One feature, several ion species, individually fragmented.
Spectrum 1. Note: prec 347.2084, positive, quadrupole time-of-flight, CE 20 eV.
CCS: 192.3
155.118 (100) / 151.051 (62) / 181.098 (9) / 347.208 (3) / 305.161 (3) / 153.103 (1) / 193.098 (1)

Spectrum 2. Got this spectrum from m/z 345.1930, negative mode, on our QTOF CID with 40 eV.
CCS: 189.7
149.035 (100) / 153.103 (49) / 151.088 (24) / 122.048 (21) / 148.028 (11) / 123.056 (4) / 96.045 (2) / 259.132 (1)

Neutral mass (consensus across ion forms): 346.2011 from 347.2084 as [M+H]+; 346.2003 from 345.1930 as [M-H]-
1. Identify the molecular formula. C18H26N4O3
2. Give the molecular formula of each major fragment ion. from the [M+H]+ precursor, 181.098 C9H13N2O2+; 155.118 C8H15N2O+; 151.051 C7H7N2O2+
3. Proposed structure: Cc1cnc(OC(C)C)c(NC(=O)N2CCCC3C(=O)N(C)CC32)c1
